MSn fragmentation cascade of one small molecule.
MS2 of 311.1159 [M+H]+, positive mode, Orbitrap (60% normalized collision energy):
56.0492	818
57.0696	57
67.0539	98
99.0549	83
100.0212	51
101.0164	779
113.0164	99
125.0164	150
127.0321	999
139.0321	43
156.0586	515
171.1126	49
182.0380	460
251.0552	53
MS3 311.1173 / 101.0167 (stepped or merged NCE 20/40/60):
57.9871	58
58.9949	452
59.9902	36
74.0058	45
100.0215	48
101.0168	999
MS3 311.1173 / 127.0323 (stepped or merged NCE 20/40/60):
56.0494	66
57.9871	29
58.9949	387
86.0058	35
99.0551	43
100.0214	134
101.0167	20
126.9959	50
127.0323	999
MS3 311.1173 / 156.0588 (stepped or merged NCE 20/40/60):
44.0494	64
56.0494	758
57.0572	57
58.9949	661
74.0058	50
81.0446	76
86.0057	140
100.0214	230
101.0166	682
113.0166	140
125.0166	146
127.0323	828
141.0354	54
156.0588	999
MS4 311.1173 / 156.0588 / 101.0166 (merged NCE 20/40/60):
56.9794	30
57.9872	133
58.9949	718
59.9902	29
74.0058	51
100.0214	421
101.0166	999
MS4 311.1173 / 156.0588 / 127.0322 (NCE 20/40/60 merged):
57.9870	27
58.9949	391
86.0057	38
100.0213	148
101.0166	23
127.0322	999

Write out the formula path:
C13H19N4O3S+, minus C10H14N2O3 gives C3H5N2S+
C13H19N4O3S+, minus C8H12N2O3 gives C5H7N2S+
C13H19N4O3S+, minus C7H9NO3 gives C6H10N3S+, minus C3H5N gives C3H5N2S+
C13H19N4O3S+, minus C7H9NO3 gives C6H10N3S+, minus CH3N gives C5H7N2S+
Deduce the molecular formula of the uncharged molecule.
C13H18N4O3S
Deduced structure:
c1csc(N2CCN(C(=O)NC3CCOCC3)CC2=O)n1
